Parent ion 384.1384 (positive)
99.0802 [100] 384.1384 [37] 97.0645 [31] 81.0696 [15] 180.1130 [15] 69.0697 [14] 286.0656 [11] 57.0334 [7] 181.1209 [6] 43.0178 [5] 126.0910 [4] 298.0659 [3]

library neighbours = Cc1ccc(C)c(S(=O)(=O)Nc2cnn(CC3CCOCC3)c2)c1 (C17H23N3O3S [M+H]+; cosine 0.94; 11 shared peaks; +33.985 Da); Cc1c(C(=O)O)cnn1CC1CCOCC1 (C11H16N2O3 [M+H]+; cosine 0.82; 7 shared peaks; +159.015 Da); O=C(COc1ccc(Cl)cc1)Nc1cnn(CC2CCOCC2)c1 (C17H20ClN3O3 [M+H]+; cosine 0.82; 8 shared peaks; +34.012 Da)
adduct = [M+H]+
formula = C17H22FN3O4S
smiles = CCOc1ccc(S(=O)(=O)Nc2cnn(CC3CCOCC3)c2)cc1F
instrument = Orbitrap ID-X
collision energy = NCE 30
